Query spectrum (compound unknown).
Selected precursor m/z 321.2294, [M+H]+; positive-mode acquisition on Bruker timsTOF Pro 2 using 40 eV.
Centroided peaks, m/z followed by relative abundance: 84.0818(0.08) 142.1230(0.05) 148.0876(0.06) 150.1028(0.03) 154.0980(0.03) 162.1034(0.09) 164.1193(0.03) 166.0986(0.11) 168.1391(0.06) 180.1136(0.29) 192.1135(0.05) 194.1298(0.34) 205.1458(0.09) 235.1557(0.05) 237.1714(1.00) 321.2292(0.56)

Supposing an [M+H]+ ion, M works out to 321.2294 - 1.0073 = 320.2221 Da.
Candidates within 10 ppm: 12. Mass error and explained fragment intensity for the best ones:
C17H28N4O2 +2.8 ppm, 100%
C16H32O6 +7.0 ppm, 48%
C10H25FN10O +7.6 ppm, 72%
In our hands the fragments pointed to C17H28N4O2: +2.8 ppm, RDBE 6.
Going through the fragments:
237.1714 C12H21N4O+, loss of C5H8O
194.1298 C10H16N3O+, loss of C7H13NO
180.1136 C9H14N3O+, loss of C8H15NO
166.0986 C8H12N3O+, loss of C9H17NO
162.1034 C9H12N3+, loss of C8H17NO2
Pieces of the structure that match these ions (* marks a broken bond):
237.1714 *N1CCCN(c2cc(C)nc(COC)n2)CC1
It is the C17H28N4O2 compound drawn as COCc1nc(C)cc(N2CCCN(C(=O)C(C)(C)C)CC2)n1.
